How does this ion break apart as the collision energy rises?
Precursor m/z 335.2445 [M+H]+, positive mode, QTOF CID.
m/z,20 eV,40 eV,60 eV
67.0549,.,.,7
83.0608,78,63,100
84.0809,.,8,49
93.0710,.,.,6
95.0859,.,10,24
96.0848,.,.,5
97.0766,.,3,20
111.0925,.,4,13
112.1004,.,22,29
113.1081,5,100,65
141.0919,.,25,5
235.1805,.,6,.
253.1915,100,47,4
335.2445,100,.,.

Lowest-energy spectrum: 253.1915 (C14H25N2O2+) on top. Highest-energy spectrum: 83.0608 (C4H7N2+) on top.
Fragments: 253.1915 C14H25N2O2+, 141.0919 C8H13O2+, 113.1081 C6H13N2+, 112.1004 C6H12N2+, 111.0925 C6H11N2+, 97.0766 C5H9N2+, 95.0859 C7H11+, 84.0809 C5H10N+
Formula: C18H30N4O2
Smiles: CCC1CC(C(=O)N2CCN(CC)C(c3nccn3C)C2)CCO1
